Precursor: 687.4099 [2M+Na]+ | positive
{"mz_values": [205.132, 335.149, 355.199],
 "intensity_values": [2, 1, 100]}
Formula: C19H28N2O3
Groups: amide; benzene ring; piperidine
Smiles: CCCC(=O)NCC1CCCN(C(=O)COc2cccc(C)c2)C1
Instrument: Bruker timsTOF Pro 2
Collision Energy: 20/40/60 eV combined
Ccs: 256.6
